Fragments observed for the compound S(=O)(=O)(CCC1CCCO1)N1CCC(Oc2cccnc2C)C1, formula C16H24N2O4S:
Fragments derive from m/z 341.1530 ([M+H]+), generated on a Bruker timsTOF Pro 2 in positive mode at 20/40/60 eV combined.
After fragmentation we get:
79.055 (3%) = C6H7+ / 81.070 (11%) = C6H9+ / 82.067 (4%) / 97.066 (5%) = C6H9O+ / 110.061 (100%) = C6H8NO+ / 163.043 (6%) = C6H11O3S+ / 341.154 (79%) = C16H25N2O4S+
CCS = 180.8
